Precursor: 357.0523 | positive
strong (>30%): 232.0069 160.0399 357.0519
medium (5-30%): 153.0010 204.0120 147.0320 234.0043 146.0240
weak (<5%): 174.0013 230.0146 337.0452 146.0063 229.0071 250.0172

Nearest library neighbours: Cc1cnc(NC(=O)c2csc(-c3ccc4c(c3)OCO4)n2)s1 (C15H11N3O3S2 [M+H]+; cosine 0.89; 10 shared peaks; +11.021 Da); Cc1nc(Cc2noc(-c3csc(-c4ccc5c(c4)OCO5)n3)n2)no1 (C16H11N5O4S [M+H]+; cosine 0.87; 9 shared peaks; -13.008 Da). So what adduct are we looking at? [M+H]+. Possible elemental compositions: C15H11F3N2O3S (+2.2 ppm), C8H15ClF2N2O9 (+4.5 ppm), C11H11F3N2O8 (-4.8 ppm), C12H11Cl2FN8 (-4.9 ppm), C16H17ClO5S (-9.8 ppm); 163 CHNOPSFCl formulas within 10 ppm. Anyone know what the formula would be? C15H11F3N2O3S. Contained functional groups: amide, benzene ring, thiazole, trifluoromethyl. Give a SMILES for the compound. O=C(NC1CC1C(F)(F)F)c1csc(-c2ccc3c(c2)OCO3)n1. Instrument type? Bruker timsTOF Pro 2. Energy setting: stepped 20/40/60 eV. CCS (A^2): 179.6.
